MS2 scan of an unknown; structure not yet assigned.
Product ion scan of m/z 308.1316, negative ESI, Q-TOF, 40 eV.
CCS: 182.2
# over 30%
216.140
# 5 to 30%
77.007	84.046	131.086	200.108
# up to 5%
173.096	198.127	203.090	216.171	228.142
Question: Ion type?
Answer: [M-H]-
Question: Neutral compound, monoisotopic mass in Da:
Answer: 309.1399
Question: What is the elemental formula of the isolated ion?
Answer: C16H22NO3S-
Question: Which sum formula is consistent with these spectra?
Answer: C16H23NO3S
Question: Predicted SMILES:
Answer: CC(NC(=O)CS(=O)CCO)c1ccc2c(c1)CCCC2
